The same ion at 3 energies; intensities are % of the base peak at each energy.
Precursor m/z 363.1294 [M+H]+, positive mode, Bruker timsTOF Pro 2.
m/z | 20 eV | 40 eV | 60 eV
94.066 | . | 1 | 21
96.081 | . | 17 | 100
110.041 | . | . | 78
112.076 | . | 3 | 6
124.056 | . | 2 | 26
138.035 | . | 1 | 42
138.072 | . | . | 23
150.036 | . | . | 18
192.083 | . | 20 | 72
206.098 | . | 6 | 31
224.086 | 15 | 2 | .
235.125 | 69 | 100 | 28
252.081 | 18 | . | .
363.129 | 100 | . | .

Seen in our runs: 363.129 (C17H20FN4O2S+) tops the low-energy scan, 96.081 (C6H10N+) tops the high-energy scan.
Q: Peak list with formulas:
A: 252.081 C11H14N3O2S+; 235.125 C13H16FN2O+; 206.098 C12H13FNO+; 192.083 C11H11FNO+; 150.036 C8H5FNO+; 138.072 C8H9FN+; 138.035 C7H5FNO+; 124.056 C7H7FN+
Q: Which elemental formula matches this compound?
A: C17H19FN4O2S
Q: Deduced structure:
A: O=C(CN1CCC(C(=O)Nc2ccc(F)cc2)CC1)Nc1nccs1
